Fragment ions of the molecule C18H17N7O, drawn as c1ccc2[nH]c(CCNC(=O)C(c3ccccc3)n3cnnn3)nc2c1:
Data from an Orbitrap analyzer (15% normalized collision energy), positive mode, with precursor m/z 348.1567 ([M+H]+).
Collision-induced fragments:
strong (>30%): 145.0760 [C9H9N2+] 172.0870 [C10H10N3+]
medium (5-30%): 106.0651 [C7H8N+] 149.0710 176.0821 278.1290 [C17H16N3O+] 348.1573 [C18H18N7O+]
weak (<5%): 133.0761 [C8H9N2+] 250.1338 [C16H16N3+] 303.1241
